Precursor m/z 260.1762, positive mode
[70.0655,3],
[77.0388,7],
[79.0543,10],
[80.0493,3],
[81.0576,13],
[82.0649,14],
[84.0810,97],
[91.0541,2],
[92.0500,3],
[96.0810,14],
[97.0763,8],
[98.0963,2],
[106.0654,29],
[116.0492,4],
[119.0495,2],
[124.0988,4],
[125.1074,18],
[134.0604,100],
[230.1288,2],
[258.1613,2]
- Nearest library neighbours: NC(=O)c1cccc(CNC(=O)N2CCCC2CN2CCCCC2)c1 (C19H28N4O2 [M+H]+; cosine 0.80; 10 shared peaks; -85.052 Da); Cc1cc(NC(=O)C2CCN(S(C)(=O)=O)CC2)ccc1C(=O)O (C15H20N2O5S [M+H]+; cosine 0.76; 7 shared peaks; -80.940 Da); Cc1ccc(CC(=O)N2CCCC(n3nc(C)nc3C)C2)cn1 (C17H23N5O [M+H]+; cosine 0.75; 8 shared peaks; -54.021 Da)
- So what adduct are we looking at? [M+H]+
- MONOISOTOPIC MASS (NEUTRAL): 259.1685
- What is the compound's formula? C15H21N3O
- Assign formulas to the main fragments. 134.0604 C8H8NO+; 106.0654 C7H8N+; 84.0810 C5H10N+
- Groups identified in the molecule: amide, tertiary amine, benzene ring, piperazine, pyrrolidine
- Please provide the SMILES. NC(=O)c1cccc(CN2CCN3CCCC3C2)c1
- Instrument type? Bruker timsTOF Pro 2
- CE: 40 eV
- Collision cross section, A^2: 162.8
